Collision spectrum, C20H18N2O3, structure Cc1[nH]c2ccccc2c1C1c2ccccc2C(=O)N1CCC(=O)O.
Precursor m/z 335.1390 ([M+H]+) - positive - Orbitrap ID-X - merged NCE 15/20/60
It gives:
73.0280 2 C3H5O2+
130.0283 3 C8H4NO+
132.0440 6 C8H6NO+
133.0279 35
144.0803 53 C10H10N+
158.0596 2 C10H8NO+
162.0546 6 C9H8NO2+
204.0653 100 C11H10NO3+
246.0913 3 C17H12NO+
275.1179 20 C18H15N2O+
317.1283 7 C20H17N2O2+
335.1387 4 C20H19N2O3+
